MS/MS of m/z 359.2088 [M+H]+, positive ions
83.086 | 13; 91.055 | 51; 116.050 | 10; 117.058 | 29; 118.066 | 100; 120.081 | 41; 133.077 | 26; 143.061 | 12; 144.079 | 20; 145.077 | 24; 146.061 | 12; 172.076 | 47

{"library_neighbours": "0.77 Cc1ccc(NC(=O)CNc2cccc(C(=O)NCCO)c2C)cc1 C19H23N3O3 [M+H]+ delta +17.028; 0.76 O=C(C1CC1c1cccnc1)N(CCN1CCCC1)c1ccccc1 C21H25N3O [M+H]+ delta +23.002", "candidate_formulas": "C19H26N4O3 (+2.9 ppm), C15H32ClFN2O4 (-5.4 ppm), C16H27F5N2O (-7.9 ppm), C12H31N4O6P (+9.5 ppm), C13H31FN4O4S (-9.7 ppm); 44 CHNOPSFCl formulas within 10 ppm", "formula": "C19H26N4O3", "fragments": "172.076 C11H10NO+, 145.077 C9H9N2+, 133.077 C8H9N2+, 120.081 C8H10N+, 118.066 C8H8N+, 117.058 C8H7N+, 91.055 C7H7+, 83.086 C6H11+", "groups": "amide, alcohol, aniline nitrogen, benzene ring", "smiles": "c1cc(NCc2noc(C3CCCCC3)n2)c(C)c(C(=O)NCCO)c1", "name": "3-{[(5-cyclohexyl-1,2,4-oxadiazol-3-yl)methyl]amino}-N-(2-hydroxyethyl)-2-methylbenzamide", "instrument": "Bruker timsTOF Pro 2", "collision_energy": "60 eV", "ccs": "198.9"}
